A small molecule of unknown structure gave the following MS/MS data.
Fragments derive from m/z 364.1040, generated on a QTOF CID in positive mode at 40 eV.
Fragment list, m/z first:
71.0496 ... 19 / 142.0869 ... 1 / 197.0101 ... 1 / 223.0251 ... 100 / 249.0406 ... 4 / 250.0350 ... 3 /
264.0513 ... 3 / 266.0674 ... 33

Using [M+H]+, the arithmetic 364.1040 - 1.0073 gives 363.0967 Da for M.
A 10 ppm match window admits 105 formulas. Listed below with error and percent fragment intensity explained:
C18H13N5O4 -0.1 ppm, 100%
C18H21NO3S2 +1.2 ppm, 100%
C15H17ClF3N3O2 +1.6 ppm, 100%
C12H14N9O3P +2.8 ppm, 100%
C17H17NO8 +3.6 ppm, 100%
Explained-intensity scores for C15H17ClF3N3O2 and C18H13N5O4 are indistinguishable; the molecular formula is C15H17ClF3N3O2 (+1.6 ppm, RDBE 7).
So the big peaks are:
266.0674 C10H12ClF3N3+, loss of C5H6O2
250.0350 C9H8ClF3N3+, loss of C6H10O2
249.0406 C10H9ClF3N2+, loss of C5H9NO2
223.0251 C8H7ClF3N2+, loss of C7H11NO2
71.0496 C4H7O+, loss of C11H11ClF3N3O
This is 1-[3-chloro-5-(trifluoromethyl)pyridin-2-yl]-4-(oxolane-2-carbonyl)piperazine (C15H17ClF3N3O2): O=C(C1CCCO1)N1CCN(c2ncc(C(F)(F)F)cc2Cl)CC1
Stereochemistry: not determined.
